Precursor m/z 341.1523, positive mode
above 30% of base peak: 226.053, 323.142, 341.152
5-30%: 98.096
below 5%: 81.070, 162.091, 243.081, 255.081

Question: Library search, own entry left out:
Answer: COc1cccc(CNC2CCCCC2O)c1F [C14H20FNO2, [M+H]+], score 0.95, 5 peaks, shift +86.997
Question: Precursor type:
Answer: [M+H]+
Question: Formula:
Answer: C16H24N2O4S
Question: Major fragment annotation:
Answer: 323.142 C16H23N2O3S+, 226.053 C10H12NO3S+, 98.096 C6H12N+
Question: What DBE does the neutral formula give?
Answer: 6
Question: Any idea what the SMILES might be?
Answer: CC(C)NS(=O)(=O)c1ccc(C(=O)N2CCC(C)C(O)C2)cc1
Question: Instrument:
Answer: Orbitrap ID-X
Question: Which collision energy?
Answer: NCE 20
